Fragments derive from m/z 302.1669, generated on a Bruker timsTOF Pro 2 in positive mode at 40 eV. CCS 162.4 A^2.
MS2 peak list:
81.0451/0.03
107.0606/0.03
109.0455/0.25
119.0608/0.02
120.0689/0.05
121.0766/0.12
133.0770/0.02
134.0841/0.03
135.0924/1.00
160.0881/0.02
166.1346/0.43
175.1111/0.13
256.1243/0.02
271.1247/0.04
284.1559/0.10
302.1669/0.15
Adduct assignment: [M+H]+
Candidate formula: C17H20FN3O
Can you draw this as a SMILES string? CN(CC1CCn2ccnc2C1)C(=O)Cc1cccc(F)c1
